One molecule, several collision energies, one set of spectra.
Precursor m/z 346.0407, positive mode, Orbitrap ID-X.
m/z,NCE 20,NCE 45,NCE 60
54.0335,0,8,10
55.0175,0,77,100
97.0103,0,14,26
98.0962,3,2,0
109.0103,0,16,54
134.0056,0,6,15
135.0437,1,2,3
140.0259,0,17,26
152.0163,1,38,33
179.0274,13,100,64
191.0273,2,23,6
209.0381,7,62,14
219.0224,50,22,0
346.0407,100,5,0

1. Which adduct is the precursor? [M+H]+
2. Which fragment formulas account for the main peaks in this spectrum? 219.0224 C10H7N2O2S+, 191.0273 C9H7N2OS+, 179.0274 C8H7N2OS+, 140.0259 C7H7ClN+
3. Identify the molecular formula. C16H12ClN3O2S
4. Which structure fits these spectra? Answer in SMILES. O=C(Cn1cnc(-c2cccs2)cc1=O)Nc1ccccc1Cl
